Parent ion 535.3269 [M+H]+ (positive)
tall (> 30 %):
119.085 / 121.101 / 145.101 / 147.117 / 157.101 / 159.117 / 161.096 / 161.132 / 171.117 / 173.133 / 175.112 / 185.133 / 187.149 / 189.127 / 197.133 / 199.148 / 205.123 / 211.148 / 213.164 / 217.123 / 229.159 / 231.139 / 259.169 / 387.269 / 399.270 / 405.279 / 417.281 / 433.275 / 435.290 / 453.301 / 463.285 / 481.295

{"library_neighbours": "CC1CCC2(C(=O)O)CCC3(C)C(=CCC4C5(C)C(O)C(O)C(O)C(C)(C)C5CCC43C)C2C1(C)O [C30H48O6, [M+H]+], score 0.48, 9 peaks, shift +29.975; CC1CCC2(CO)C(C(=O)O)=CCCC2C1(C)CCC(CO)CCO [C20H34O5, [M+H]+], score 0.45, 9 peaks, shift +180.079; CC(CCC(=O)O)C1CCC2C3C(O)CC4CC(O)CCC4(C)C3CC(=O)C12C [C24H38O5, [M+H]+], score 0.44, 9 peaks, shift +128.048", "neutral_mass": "534.3193", "formula": "C30H46O8", "fragments": "433.275 C29H37O3+; 205.123 C13H17O2+; 173.133 C13H17+; 171.117 C13H15+; 161.132 C12H17+; 161.096 C11H13O+; 159.117 C12H15+; 119.085 C9H11+", "class": "Prenol lipids / Sesterterpenoids", "smiles": "CC1(CO)CC(O)C2(C(=O)O)CCC34CC3(C=CC3C5(C)C(O)C(O)C(O)C(C)(CO)C5CCC34C)C2C1", "instrument": "Orbitrap ID-X", "collision_energy": "NCE 30"}
